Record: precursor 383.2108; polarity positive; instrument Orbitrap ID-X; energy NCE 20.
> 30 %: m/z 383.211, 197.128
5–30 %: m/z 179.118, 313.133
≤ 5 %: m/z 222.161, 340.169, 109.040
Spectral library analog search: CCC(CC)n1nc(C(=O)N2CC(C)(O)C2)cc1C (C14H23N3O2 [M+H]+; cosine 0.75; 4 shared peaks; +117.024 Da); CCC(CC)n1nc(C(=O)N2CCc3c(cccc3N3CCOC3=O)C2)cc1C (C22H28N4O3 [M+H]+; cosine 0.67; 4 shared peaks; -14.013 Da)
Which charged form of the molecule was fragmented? [M+H]+
Formula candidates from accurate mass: C16H32F2N4S2 (-0.3 ppm), C18H30N4O3S (-0.9 ppm), C15H28F2N4O5 (+2.0 ppm); 26 CHNOPSFCl formulas within 5 ppm
Neutral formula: C18H30N4O3S
Write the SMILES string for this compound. CCC(CC)n1nc(C(=O)N2CCN(C3CCS(=O)(=O)C3)CC2)cc1C
